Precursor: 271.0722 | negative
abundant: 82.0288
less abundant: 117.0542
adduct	[M-H]-
formula	C14H12N2O4
fragments	82.0288 C4H4NO-
smiles	Cc1cc(C(=O)N2CC(C(=O)O)c3ccccc32)no1
instrument	Bruker timsTOF Pro 2
collision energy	60 eV
ccs	255.5
